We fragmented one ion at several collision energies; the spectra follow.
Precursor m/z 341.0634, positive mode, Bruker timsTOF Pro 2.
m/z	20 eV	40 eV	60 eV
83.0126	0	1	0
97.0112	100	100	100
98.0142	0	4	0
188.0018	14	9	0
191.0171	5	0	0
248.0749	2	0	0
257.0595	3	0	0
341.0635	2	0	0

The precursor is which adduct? [M+H]+. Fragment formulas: 188.0018 C6H6NO4S+; 97.0112 C5H5S+. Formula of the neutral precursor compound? C14H16N2O4S2. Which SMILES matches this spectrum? CNS(=O)(=O)c1cc(C(=O)N(Cc2ccsc2)C2CC2)co1.
